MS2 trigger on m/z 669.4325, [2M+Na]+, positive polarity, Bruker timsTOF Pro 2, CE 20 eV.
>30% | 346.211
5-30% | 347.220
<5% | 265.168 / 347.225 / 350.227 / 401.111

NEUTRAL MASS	323.2209
PRECURSOR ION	C34H58N6NaO6+
FORMULA	C17H29N3O3
RDBE	5
GROUPS	amide; methoxy; pyrazole
SMILES	C1CCOC(C(C)C)C1C(=O)NCc1c(CC)nn(C)c1OC
NAME	N-[(3-ethyl-5-methoxy-1-methyl-1H-pyrazol-4-yl)methyl]-2-(propan-2-yl)oxane-3-carboxamide
